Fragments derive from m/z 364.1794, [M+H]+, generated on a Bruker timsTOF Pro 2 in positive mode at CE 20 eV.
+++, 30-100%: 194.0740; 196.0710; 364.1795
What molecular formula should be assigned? C19H26ClN3O2. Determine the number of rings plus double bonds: 8. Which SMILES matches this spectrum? CC(=O)NC1CCCN(C(=O)CN2CC(C)(C)c3c(Cl)cccc32)C1.
